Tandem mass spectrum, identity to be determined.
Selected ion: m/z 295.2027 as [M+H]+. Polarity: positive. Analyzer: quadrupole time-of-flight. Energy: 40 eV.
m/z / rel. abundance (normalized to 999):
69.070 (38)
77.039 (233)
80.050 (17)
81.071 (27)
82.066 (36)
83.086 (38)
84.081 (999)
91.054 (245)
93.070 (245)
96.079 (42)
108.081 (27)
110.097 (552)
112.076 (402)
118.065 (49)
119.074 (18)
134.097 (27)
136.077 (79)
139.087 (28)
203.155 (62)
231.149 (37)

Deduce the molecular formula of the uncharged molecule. C16H26N2O3
SMILES: CCOC1CC(NC(=O)C2(C)CCCNC2=O)C12CCC2
